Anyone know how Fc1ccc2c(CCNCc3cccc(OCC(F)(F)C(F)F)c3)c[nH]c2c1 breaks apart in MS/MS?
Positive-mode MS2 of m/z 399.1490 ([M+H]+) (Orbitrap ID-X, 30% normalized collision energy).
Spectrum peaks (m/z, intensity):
strong (>30%): 162.0716 [C10H9FN+] 221.0589 [C10H9F4O+] 250.0854 [C11H12F4NO+]
medium (5-30%): 150.0715 [C9H9FN+]
